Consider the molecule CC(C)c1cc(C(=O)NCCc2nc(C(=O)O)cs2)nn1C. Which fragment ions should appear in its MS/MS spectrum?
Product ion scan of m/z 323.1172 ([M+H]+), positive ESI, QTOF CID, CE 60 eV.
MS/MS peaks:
151.087:999[C8H11N2O+] 138.002:778[C6H4NOS+] 136.064:277[C7H8N2O+] 110.006:260[C5H4NS+] 108.069:253[C6H8N2+] 107.061:35[C6H7N2+] 93.045:32[C5H5N2+] 81.045:51[C4H5N2+]
